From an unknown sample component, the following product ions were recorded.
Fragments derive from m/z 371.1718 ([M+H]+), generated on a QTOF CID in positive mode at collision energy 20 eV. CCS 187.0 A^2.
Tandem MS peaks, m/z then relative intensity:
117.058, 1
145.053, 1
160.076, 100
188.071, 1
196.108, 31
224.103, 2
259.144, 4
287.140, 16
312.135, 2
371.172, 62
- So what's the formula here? C19H22N4O4
- Write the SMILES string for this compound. COc1ccc2c(ccn2CC(=O)N2CC(OC)CC2c2nnc(C)o2)c1
